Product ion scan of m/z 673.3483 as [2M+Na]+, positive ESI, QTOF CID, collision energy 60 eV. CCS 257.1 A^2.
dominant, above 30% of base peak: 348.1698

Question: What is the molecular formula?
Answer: C19H23N3O2
Question: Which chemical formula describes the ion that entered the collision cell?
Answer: C38H46N6NaO4+
